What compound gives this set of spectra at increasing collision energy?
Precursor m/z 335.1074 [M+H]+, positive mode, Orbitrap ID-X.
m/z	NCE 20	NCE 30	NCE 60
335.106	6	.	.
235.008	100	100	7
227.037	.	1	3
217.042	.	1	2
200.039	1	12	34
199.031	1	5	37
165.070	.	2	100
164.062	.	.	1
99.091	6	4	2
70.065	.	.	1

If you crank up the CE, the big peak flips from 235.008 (C13H9Cl2+) to 165.070 (C13H9+).
Fragments	235.008 C13H9Cl2+; 200.039 C13H9Cl+; 199.031 C13H8Cl+; 165.070 C13H9+
Formula	C18H20Cl2N2
Name	1-[(2-Chlorophenyl)(3-chlorophenyl)methyl]-4-methylpiperazine
Smiles	CN1CCN(C(c2cccc(Cl)c2)c2ccccc2Cl)CC1
